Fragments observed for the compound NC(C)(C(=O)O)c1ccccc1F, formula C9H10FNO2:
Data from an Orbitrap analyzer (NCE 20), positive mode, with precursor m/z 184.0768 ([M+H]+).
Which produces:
data = {
    167.0501: 1.00,
    121.0445: 0.96,
    139.0551: 0.42,
    149.0395: 0.36,
    147.0439: 0.04,
    138.0712: 0.03,
    184.0768: 0.02
}
